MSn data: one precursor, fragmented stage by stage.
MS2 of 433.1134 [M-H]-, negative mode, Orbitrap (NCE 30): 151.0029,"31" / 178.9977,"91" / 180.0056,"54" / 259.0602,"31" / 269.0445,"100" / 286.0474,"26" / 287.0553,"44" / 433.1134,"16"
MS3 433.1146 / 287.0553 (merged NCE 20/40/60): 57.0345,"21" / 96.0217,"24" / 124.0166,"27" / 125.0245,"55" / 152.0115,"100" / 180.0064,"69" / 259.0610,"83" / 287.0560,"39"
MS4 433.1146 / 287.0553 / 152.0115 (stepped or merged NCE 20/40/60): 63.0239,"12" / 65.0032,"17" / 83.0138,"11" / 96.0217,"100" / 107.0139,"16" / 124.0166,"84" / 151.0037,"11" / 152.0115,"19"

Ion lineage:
C21H21O10-, minus C6H10O4 gives C15H11O6-, minus C8H7O2 gives C7H4O4-
Candidate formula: C21H22O10
Origin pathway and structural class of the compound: Shikimates and Phenylpropanoids; Flavonoids
Structure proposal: CC1OC(OC2C(=O)c3c(O)cc(O)cc3OC2c2ccc(O)cc2)C(O)C(O)C1O
Exam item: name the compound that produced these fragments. Isoengeletin
